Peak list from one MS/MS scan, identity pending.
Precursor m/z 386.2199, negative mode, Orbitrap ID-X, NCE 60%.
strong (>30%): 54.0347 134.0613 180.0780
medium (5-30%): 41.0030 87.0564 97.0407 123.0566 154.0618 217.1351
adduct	[M-H]-
formula	C20H29N5O3
smiles	c1c(NCCCN2CCN(c3ccccc3OC)CC2)n(C)c(=O)n(C)c1=O
name	urapidil
